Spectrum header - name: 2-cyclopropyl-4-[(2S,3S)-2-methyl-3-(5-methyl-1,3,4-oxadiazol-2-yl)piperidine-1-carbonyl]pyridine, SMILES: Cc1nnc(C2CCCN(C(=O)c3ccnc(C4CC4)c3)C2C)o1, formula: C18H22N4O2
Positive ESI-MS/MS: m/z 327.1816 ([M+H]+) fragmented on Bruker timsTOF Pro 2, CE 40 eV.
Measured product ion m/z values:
strong (>30%): 146.0603 118.0653 120.0810 119.0728
medium (5-30%): 270.1609 165.1027 91.0544 286.1554 148.0760 163.0872 327.1821 243.1493 299.1871 175.0871 139.0868 117.0576 92.0498 137.0715 284.1396
CCS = 178.9
